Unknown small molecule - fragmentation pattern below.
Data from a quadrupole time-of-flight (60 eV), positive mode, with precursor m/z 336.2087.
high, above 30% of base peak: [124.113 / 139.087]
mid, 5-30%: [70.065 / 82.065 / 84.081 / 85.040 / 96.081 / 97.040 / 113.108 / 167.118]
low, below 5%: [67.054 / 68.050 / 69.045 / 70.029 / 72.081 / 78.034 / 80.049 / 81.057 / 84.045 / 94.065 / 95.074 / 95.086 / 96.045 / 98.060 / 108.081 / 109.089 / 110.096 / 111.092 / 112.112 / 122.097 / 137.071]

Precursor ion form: [M+H]+
Predicted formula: C18H26FN3O2
SMILES: CC(CNC(=O)N1CCC(N2CCCC2)C1)Oc1ccccc1F
